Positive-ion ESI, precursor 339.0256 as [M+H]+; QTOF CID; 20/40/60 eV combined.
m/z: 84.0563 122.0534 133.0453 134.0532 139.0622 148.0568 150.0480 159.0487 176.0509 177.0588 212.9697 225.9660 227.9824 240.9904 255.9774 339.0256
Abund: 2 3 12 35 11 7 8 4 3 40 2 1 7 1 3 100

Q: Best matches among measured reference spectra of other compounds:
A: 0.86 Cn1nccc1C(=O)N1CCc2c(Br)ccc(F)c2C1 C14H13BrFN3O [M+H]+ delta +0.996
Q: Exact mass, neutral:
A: 338.0179
Q: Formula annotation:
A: C13H12BrFN4O
Q: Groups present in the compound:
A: amide; benzene ring; aryl fluoride; aryl bromide
Q: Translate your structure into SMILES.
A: Cn1nncc1C(=O)N1CCc2c(Br)ccc(F)c2C1
